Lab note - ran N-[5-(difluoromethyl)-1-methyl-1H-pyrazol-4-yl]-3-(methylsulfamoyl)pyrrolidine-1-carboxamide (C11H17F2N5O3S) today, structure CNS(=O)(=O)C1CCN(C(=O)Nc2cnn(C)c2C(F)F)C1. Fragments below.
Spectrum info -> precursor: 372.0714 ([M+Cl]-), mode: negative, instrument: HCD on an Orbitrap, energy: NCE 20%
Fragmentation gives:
82.960 0.03
139.039 0.02
163.054 1.00
199.031 0.03
232.120 0.13
316.088 0.03
336.094 0.25
